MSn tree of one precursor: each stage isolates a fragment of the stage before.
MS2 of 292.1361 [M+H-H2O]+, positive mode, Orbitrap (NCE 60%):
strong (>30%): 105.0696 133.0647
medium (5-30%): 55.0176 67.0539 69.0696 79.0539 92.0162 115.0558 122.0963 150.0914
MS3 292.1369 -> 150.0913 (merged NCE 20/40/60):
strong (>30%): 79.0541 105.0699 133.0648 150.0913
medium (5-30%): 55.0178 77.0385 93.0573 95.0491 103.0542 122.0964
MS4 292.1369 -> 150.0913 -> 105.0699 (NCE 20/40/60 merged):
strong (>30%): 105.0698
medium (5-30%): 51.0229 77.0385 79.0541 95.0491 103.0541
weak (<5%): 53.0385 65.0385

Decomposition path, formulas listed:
C16H22NO2S+ -(C7H10OS)-> C9H12NO+ -(CH3NO)-> C8H9+
1. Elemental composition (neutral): C16H23NO3S
2. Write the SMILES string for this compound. O=C(CSC1CCCC1)NCC1(O)CCCc2occc21
